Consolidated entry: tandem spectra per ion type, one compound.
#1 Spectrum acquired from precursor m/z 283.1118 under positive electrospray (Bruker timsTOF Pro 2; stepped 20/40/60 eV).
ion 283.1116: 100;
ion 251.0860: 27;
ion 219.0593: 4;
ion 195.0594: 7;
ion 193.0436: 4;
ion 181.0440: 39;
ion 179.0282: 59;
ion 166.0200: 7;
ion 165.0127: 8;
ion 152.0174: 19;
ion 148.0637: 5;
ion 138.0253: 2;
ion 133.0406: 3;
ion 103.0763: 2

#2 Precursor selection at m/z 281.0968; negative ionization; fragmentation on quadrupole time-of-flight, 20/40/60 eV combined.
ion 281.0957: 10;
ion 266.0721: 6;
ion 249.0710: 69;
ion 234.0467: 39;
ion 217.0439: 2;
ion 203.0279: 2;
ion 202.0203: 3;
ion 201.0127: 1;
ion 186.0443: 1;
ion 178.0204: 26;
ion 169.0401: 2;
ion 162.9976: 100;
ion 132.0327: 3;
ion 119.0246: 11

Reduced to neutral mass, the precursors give 282.1045 from 283.1118 as [M+H]+, 282.1041 from 281.0968 as [M-H]-.
Write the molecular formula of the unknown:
C13H18N2O3S
For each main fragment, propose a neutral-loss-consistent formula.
from the [M-H]- precursor, 266.0721 C12H14N2O3S-; 249.0710 C12H13N2O2S-; 234.0467 C11H10N2O2S-; 178.0204 C8H6N2OS-; 162.9976 C7H3N2OS-
2D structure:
COCC(CSc1nc2ccc(OC)cc2[nH]1)OC
